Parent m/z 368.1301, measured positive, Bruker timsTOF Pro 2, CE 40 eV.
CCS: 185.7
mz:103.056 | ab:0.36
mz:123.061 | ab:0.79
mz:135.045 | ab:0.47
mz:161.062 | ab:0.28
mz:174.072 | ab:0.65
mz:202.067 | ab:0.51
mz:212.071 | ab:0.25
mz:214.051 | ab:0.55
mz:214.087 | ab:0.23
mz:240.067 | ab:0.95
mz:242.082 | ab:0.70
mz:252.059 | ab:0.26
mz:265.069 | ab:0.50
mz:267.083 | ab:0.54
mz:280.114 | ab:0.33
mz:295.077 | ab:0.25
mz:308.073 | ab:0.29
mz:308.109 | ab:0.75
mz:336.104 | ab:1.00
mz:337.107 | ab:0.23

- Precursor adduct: [M+H]+
- Which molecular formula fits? C21H18FNO4
- Elemental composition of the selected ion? C21H19FNO4+
- Characteristic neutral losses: CH4O (methanol) to 336.104
- Which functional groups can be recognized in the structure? lactam; methoxy; benzene ring; aryl fluoride
- SMILES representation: COCCN1C(=O)c2oc3ccc(C)cc3c(=O)c2C1c1ccc(F)cc1
